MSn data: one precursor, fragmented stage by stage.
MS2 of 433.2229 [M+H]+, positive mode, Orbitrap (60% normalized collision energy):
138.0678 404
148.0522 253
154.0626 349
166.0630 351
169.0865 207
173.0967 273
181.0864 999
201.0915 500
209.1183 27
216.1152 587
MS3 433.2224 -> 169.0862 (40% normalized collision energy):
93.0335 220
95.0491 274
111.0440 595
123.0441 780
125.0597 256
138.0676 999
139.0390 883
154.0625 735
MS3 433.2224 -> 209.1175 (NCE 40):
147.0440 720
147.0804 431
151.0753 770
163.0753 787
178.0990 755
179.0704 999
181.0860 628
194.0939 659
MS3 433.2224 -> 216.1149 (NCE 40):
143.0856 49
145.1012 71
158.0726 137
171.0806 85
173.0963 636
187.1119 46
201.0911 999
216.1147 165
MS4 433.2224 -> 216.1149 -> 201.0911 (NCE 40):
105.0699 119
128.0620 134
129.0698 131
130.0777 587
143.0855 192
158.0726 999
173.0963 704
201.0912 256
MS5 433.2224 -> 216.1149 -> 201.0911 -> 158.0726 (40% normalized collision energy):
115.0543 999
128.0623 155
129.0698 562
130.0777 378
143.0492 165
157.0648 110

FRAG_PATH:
C24H33O7+ -(C15H20O4)-> C9H13O3+
C24H33O7+ -(C12H16O4)-> C12H17O3+
C24H33O7+ -(C10H17O5)-> C14H16O2+ -(CH3)-> C13H13O2+ -(C2H3O)-> C11H10O+
Formula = C24H32O7
Name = (2R,3R,4R,5R)-3,4-dimethyl-2,5-bis(3,4,5-trimethoxyphenyl)oxolane
Smiles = COc1cc(C2OC(c3cc(OC)c(OC)c(OC)c3)C(C)C2C)cc(OC)c1OC
